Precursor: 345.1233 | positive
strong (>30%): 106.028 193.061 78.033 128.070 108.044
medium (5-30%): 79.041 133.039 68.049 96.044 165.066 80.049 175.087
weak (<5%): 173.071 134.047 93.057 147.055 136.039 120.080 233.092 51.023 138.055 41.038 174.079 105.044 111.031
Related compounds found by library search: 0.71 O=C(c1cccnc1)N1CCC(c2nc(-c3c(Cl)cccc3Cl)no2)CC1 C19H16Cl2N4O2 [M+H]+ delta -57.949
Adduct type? [M+H]+
Candidate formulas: C14H26Cl2O5 (+0.9 ppm), C15H21ClF4O2 (-1.7 ppm), C16H17ClN6O (+2.3 ppm), C15H22Cl2N4O (-3.0 ppm), C18H17FN2O4 (-3.5 ppm); 42 CHNOPSFCl formulas within 5 ppm
What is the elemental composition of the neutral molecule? C18H17FN2O4
Best-matching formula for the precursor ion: C18H18FN2O4+
Peak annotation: 193.061 C9H9N2O3+, 106.028 C6H4NO+, 78.033 C5H4N+
From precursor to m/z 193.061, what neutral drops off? C9H9FO
Molecular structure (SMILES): c1ccc(C(=O)N2CC(Oc3ccccc3F)CC2C(=O)OC)cn1
Instrument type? Orbitrap ID-X
Collision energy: NCE 60%
